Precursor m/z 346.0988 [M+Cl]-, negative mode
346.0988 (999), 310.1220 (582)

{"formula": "C14H21N3O3S", "fragments": "310.1220 C14H20N3O3S-", "rdbe": "6", "smiles": "C1CN(C2(CNC(=O)c3ccno3)CCSCC2)CCO1", "instrument": "Orbitrap ID-X", "collision_energy": "NCE 15"}
